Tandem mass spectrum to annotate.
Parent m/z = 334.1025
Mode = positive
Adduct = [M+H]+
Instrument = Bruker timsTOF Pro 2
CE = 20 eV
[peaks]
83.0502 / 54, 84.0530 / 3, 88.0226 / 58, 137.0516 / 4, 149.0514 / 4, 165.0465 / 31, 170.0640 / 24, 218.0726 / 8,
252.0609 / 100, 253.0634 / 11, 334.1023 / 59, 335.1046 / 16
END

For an [M+H]+ ion, the uncharged species has mass 334.1025 - 1.0073 = 333.0952 Da.
Formula: C16H16FN3O2S, +1.5 ppm, RDBE 10 (one of 69 candidates at 10 ppm).
Explaining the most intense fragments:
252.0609 C11H11FN3OS+, loss of C5H6O
218.0726 C11H9FN3O+, loss of C5H8OS
170.0640 C8H12NOS+, loss of C8H5FN2O
165.0465 C8H6FN2O+, loss of C8H11NOS
149.0514 C8H6FN2+, loss of C8H11NO2S
88.0226 C3H6NS+, loss of C13H11FN2O2
83.0502 C5H7O+, loss of C11H10FN3OS
Fragmentation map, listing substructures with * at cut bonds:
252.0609 *N1CSCC1c1nc(-c2ccccc2F)no1
170.0640 *C1CSCN1C(=O)C1CCC1
165.0465 *c1nc(-c2ccccc2F)no1
88.0226 *C1CSCN1*
Compound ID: 5-(3-cyclobutanecarbonyl-1,3-thiazolidin-4-yl)-3-(2-fluorophenyl)-1,2,4-oxadiazole; molecular formula C16H16FN3O2S; SMILES O=C(C1CCC1)N1CSCC1c1nc(-c2ccccc2F)no1
